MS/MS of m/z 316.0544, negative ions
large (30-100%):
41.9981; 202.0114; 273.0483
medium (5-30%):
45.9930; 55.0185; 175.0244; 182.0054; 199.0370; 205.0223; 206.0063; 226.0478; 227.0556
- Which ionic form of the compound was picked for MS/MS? [M-H]-
- What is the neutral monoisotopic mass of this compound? 317.0623
- Formula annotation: C12H10F3N3O4
- Formula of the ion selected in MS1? C12H9F3N3O4-
- Detected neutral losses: CHNO (isocyanic acid) to 273.0483
- Class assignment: Imidazolidines
- Functional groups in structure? imide; nitro; urea; benzene ring; trifluoromethyl
- Which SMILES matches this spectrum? CC1(C)NC(=O)N(c2ccc([N+](=O)[O-])c(C(F)(F)F)c2)C1=O
- State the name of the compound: nilutamide
- Instrument: Orbitrap ID-X
- Which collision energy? NCE 60
